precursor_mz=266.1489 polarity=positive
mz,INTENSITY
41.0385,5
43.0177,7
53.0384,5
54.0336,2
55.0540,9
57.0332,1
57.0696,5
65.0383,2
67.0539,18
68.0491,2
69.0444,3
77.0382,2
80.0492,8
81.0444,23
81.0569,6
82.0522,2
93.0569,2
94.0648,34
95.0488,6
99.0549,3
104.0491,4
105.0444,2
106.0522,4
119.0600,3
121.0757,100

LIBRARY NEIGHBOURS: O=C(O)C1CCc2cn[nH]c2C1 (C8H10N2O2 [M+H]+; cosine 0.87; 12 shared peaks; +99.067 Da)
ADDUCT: [M+H]+
FORMULA: C13H19N3O3
FRAGMENTS: 121.0757 C7H9N2+, 94.0648 C6H8N+, 81.0444 C4H5N2+, 67.0539 C5H7+, 55.0540 C4H7+
SMILES: n12nccc1CCCC2C(=O)NOC1CCOCC1
INSTRUMENT: Orbitrap ID-X
COLLISION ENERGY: 60% (normalized)
